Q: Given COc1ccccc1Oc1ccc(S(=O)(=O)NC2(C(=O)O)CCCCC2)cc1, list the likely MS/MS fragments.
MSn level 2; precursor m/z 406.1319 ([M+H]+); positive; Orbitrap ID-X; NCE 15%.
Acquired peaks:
mz=98.0958 int=1.00 "C6H12N+", mz=263.0367 int=0.10 "C13H11O4S+"
mz=360.1257 int=0.41 "C19H22NO4S+"
